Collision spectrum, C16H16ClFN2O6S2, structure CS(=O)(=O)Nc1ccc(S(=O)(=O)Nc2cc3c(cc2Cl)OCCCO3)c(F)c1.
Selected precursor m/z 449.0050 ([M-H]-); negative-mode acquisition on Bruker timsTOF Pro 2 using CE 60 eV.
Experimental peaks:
{76.9704=6 <CHO2S->|88.0195=3 <C6H2N->|89.0271=2 <C6H3N->|108.0261=8 <C6H3FN->|109.0334=18|171.9873=3 <C6H3FNO2S->|187.0110=100}
CCS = 183.1
